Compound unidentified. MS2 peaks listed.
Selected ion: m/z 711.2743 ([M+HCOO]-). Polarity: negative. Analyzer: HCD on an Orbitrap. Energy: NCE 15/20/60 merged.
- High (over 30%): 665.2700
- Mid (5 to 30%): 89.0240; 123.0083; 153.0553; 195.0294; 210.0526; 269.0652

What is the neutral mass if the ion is [M+HCOO]-? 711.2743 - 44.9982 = 666.2761 Da.
Only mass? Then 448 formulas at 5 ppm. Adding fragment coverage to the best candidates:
C31H38N8O9 -0.1 ppm, 47%
C27H43FN4O14 +0.2 ppm, 47%
C35H42N2O11 -4.1 ppm, 96%
Selected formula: C35H42N2O11 (error -4.1 ppm, RDBE 16).
Fragment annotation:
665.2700 C35H41N2O11-, loss of formic acid from the adduct (CH2O2)
269.0652 C12H13O7-, loss of C24H30N2O6
210.0526 C10H10O5-, loss of C26H33N2O8
195.0294 C9H7O5-, loss of C27H36N2O8
153.0553 C8H9O3-, loss of C28H34N2O10
89.0240 C3H5O3-, loss of C33H38N2O10
Conclusion: syrosingopine, C35H42N2O11, CCOC(=O)Oc1c(OC)cc(C(=O)OC2CC3CN4CCc5c([nH]c6cc(OC)ccc56)C4CC3C(C(=O)OC)C2OC)cc1OC.
